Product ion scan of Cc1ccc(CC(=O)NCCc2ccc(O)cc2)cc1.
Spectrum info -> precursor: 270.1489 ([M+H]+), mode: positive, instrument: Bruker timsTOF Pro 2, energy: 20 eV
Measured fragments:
strong (>30%): 121.0653
medium (5-30%): 105.0703 138.0918 270.1498
weak (<5%): 103.0552 150.0917
